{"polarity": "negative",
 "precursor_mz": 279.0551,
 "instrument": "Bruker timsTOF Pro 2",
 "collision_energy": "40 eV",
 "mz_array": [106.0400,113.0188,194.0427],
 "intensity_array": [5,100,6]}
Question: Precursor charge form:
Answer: [M-H]-
Question: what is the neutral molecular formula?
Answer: C11H12N4O3S
Question: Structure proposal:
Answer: C(C)c1cc(C(=O)NCc2nc(C(=O)O)cs2)n[nH]1
